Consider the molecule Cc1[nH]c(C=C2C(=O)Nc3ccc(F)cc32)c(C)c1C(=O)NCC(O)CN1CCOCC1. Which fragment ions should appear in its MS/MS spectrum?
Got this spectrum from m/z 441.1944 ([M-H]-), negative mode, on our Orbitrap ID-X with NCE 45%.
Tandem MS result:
strong (>30%): 255.0931 441.1929 [C23H26FN4O4-]
medium (5-30%): 92.0504 [C6H6N-] 192.0789 294.1041
weak (<5%): 41.9983 [CNO-] 280.0885 355.1651
